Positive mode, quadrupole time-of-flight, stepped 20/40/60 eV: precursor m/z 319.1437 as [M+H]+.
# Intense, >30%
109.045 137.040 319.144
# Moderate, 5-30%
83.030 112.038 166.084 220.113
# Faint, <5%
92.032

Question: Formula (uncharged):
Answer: C15H18F4N2O
Question: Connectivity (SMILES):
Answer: Cc1ccc(F)cc1C(=O)NC1CCN(CC(F)(F)F)CC1
